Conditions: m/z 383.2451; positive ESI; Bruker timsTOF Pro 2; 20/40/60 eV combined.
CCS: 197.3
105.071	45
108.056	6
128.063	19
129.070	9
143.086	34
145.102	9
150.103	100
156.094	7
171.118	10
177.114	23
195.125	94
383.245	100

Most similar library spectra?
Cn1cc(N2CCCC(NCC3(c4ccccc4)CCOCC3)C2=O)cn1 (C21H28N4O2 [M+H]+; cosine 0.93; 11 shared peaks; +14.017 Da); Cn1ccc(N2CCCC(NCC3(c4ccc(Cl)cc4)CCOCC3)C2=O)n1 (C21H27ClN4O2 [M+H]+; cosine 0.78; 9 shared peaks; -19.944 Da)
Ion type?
[M+H]+
What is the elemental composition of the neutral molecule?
C22H30N4O2
Predicted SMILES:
Cc1ccccc1C1(CNC2CCCN(c3cnn(C)c3)C2=O)CCOCC1
